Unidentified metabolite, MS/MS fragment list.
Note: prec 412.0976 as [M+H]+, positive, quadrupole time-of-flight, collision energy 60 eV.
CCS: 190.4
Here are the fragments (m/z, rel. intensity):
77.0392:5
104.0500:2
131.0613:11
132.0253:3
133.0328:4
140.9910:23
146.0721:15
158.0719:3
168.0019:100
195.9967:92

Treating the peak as [M+H]+ leaves a neutral of 412.0976 - 1.0073 = 411.0903 Da.
Of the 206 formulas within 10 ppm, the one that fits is C20H15ClFN5O2 (+1.2 ppm, RDBE 15).
Working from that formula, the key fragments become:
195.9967 C9H4ClFNO+, loss of C11H12N4O
168.0019 C8H4ClFN+, loss of C12H12N4O2
Identity: 3-(2-chloro-6-fluorophenyl)-5-methyl-N-[(4-phenyl-4H-1,2,4-triazol-3-yl)methyl]-1,2-oxazole-4-carboxamide, C20H15ClFN5O2, structure Cc1onc(-c2c(F)cccc2Cl)c1C(=O)NCc1nncn1-c1ccccc1.
